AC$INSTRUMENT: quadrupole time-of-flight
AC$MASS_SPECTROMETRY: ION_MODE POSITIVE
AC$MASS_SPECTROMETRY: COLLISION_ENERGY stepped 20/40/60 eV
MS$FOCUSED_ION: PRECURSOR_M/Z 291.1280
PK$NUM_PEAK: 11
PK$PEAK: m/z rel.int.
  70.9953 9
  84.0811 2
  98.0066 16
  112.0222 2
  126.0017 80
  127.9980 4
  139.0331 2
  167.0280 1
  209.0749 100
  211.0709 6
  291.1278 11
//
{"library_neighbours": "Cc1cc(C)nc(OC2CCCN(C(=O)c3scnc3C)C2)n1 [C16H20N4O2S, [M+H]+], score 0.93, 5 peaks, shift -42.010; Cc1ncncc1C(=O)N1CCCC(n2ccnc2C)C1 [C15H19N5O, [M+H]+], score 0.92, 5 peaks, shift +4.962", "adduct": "[M+H]+", "formula": "C14H18N4OS", "name": "4-methyl-5-{2-[(4-methyl-1H-pyrazol-1-yl)methyl]pyrrolidine-1-carbonyl}-1,3-thiazole", "smiles": "C(C1CCCN1C(=O)c1scnc1C)n1cc(C)cn1"}
